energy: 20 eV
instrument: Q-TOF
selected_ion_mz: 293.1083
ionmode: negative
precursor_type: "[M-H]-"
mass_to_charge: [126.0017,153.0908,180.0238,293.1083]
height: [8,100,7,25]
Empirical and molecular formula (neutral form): C13H18N4O2S. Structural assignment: NC(=O)c1csc(CNc2nnc(CC(C)(C)C)o2)c1.
